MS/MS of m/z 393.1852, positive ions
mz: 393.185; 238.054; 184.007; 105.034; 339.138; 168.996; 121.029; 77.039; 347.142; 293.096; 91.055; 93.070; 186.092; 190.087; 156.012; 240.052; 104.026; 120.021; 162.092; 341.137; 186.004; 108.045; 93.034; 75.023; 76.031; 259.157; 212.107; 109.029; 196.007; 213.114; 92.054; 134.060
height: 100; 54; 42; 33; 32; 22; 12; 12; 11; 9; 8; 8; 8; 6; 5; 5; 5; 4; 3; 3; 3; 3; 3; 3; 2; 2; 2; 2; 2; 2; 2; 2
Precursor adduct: [M+H]+. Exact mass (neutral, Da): 392.1770. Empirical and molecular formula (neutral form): C20H28N2O4S. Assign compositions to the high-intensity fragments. 347.142 C18H23N2O3S+; 339.138 C16H23N2O4S+; 293.096 C14H17N2O3S+; 238.054 C11H12NO3S+; 184.007 C7H6NO3S+; 168.996 C7H5O3S+; 105.034 C7H5O+; 77.039 C6H5+. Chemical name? N-(cyclopropylmethyl)-3-{2-ethoxy-6-azaspiro[3.4]octane-6-carbonyl}benzene-1-sulfonamide. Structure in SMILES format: CCOC1CC2(CCN(C(=O)c3cccc(S(=O)(=O)NCC4CC4)c3)C2)C1. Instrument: Bruker timsTOF Pro 2. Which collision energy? stepped 20/40/60 eV. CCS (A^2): 206.8.
